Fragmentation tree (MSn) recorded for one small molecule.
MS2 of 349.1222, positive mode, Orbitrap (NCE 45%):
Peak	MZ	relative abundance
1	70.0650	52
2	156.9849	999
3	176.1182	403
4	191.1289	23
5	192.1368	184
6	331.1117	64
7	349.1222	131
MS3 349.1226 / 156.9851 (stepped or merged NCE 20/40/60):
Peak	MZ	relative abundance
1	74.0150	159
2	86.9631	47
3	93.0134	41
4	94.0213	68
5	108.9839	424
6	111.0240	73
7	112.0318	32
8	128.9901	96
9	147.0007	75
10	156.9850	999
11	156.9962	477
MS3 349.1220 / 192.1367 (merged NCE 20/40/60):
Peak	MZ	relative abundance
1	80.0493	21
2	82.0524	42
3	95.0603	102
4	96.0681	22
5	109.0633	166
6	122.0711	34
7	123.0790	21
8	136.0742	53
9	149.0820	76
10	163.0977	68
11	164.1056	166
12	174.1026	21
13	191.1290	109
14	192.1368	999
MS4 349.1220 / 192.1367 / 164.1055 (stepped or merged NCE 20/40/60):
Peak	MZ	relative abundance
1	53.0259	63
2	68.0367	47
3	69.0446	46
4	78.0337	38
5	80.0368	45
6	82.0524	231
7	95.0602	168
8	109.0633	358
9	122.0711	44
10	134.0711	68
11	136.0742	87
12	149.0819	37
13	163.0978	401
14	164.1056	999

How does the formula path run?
C17H19ClFN4O+, minus C10H16N4 gives C7H3ClFO+
C17H19ClFN4O+, minus C7H3ClFO gives C10H16N4+, minus C2H4 gives C8H12N4+
ADDUCT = [M+H]+
FORMULA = C17H18ClFN4O
SMILES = Cc1cc(CNC(=O)c2ccc(F)cc2Cl)nc(N2CCCC2)n1
